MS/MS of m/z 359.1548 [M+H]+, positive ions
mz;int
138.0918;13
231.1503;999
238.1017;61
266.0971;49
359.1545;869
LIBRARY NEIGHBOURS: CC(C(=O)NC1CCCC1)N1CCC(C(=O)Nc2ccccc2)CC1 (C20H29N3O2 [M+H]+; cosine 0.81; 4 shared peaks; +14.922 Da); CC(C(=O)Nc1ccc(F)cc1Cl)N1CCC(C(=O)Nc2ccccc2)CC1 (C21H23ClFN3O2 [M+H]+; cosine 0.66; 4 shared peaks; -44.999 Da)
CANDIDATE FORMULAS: C17H27ClN2O2S (-1.8 ppm), C18H22N4O2S (+3.3 ppm), C11H27N4O5PS (+9.9 ppm); 75 CHNOPSFCl formulas within 10 ppm
FORMULA: C18H22N4O2S
SMILES: CC(C(=O)Nc1nccs1)N1CCC(C(=O)Nc2ccccc2)CC1
INSTRUMENT: Bruker timsTOF Pro 2
COLLISION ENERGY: 20 eV
CCS: 185.4
